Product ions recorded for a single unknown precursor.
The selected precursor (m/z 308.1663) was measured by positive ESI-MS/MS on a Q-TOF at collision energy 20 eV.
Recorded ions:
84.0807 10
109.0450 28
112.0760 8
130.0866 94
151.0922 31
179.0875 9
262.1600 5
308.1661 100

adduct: [M+H]+
formula: C17H22FNO3
smiles: CC(CCc1ccccc1F)C(=O)N1CCC(C)(C(=O)O)C1
